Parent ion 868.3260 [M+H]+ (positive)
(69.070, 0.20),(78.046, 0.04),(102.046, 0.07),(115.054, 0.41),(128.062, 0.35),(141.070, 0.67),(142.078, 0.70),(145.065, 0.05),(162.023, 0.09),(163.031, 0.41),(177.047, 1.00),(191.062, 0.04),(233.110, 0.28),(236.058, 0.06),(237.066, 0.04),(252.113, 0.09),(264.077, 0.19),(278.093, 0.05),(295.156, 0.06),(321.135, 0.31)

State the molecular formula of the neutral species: C45H50ClN7O7S
For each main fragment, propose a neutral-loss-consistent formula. 233.110 C15H18Cl+; 69.070 C5H9+
Going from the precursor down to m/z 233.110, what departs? C30H33N7O7S
Which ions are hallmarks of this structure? 69.070 = prenyl cation
Is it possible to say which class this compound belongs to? Organoheterocyclic compounds > Diazinanes > Piperazines
Tentative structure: CC1(C)CCC(CN2CCN(c3ccc(C(=O)NS(=O)(=O)c4ccc(NCC5CCOCC5)c([N+](=O)[O-])c4)c(Oc4cnc5[nH]ccc5c4)c3)CC2)=C(c2ccc(Cl)cc2)C1
What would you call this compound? Venetoclax
Instrument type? Orbitrap ID-X, MSn scans merged into one pseudo-MS2
Which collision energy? NCE 20/30/40/60 merged
